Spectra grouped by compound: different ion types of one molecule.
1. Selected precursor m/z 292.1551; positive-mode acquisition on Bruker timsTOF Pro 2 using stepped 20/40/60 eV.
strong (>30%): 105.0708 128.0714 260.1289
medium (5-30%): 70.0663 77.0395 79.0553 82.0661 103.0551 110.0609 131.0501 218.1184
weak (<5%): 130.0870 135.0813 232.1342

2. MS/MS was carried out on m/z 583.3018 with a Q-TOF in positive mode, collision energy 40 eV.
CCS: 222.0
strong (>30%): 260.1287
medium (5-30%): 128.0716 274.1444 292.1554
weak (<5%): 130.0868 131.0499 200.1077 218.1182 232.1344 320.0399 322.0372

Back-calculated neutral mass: 291.1478 from 292.1551 as [M+H]+, 291.1473 from 583.3018 as [2M+H]+.
1. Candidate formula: C16H21NO4
2. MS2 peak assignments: from the [2M+H]+ precursor, 292.1554 C16H22NO4+; 274.1444 C16H20NO3+; 260.1287 C15H18NO3+; 218.1182 C13H16NO2+; 128.0716 C6H10NO2+
3. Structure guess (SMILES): COCc1cccc(CC(=O)N2CCCC2CC(=O)O)c1
